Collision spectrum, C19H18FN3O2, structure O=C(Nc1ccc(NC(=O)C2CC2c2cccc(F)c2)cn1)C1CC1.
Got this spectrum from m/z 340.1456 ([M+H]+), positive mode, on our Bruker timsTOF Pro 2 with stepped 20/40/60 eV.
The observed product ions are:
110.0719|0.16
135.0610|0.07 (C9H8F+)
136.0512|0.08
159.0560|0.09
255.0935|0.11 (C15H12FN2O+)
272.1202|0.43 (C15H15FN3O+)
322.1361|0.21 (C19H17FN3O+)
340.1468|1.00 (C19H19FN3O2+)
Ion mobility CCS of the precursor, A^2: 194.1
